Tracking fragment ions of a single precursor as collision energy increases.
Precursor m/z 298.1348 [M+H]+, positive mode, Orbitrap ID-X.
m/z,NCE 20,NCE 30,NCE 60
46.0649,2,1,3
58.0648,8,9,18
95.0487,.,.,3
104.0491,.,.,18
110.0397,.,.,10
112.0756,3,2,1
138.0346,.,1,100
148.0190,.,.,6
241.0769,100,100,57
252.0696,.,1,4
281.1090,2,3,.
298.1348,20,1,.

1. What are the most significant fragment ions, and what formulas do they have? 241.0769 C14H10FN2O+, 58.0648 C3H8N+
2. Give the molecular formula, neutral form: C17H16FN3O
3. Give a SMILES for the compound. CCC(N)c1nc2cccc(F)c2c(=O)n1-c1ccccc1
